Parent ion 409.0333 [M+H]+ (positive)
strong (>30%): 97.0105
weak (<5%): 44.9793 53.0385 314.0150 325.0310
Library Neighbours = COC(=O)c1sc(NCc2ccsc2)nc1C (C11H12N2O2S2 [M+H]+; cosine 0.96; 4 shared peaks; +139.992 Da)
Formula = C17H11ClF2N4O2S
Class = Pyrazolopyrimidines / Pyrazolo1,5-apyrimidines
Smiles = O=C(NCc1cccs1)c1cc2nc(-c3ccco3)cc(C(F)(F)Cl)n2n1
Name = Anguizole
Instrument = Orbitrap ID-X
Collision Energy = merged NCE 15/20/60
